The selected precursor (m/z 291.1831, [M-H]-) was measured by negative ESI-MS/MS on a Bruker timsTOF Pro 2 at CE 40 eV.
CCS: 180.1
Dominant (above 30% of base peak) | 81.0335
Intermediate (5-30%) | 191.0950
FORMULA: C15H24N4O2
FRAGMENTS: 191.0950 C9H11N4O-, 81.0335 C5H5O-
GROUPS: methoxy, urea, pyrazole
SMILES: COCC1(NC(=O)Nc2cnn(C(C)C3CC3)c2)CCC1
